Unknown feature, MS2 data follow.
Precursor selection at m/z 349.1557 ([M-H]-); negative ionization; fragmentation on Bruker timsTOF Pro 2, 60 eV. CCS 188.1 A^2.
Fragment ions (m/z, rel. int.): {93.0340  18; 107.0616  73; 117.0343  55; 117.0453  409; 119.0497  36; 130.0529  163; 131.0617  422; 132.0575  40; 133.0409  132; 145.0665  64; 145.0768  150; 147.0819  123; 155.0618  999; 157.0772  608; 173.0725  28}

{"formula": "C21H22N2O3", "smiles": "O=C(CC1CCOc2ccccc21)Nc1ccccc1N1CCCC1=O", "name": "2-(3,4-dihydro-2H-1-benzopyran-4-yl)-N-[2-(2-oxopyrrolidin-1-yl)phenyl]acetamide"}
